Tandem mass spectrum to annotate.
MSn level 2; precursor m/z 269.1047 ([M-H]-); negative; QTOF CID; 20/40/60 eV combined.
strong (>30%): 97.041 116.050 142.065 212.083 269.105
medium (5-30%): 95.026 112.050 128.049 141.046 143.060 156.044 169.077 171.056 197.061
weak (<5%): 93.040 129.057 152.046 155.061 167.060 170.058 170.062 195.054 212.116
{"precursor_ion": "C14H13N4O2-", "fragments": "212.083 C12H10N3O-, 116.050 C8H6N-, 97.041 C4H5N2O-", "formula": "C14H14N4O2", "rdbe": "10", "smiles": "c1cccc2[nH]cc(Cc3nc(CC(=O)NC)no3)c12"}
